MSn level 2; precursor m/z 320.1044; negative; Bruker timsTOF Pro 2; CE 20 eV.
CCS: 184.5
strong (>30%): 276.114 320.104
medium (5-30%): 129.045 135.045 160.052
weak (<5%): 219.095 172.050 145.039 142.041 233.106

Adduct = [M-H]-
Candidate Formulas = C18H15N3O3 (+1.0 ppm), C14H19F3NO2P (+3.5 ppm), C12H23ClF3NOS (-7.5 ppm), C15H25Cl2NS (+10.0 ppm); 52 CHNOPSFCl formulas within 10 ppm
Formula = C18H15N3O3
Fragments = 276.114 C17H14N3O-, 135.045 C8H7O2-, 129.045 C8H5N2-
Smiles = C(CNC(=O)c1ccc2nccnc2c1)c1ccc(C(=O)O)cc1
Name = 4-{2-[(quinoxalin-6-yl)formamido]ethyl}benzoic acid
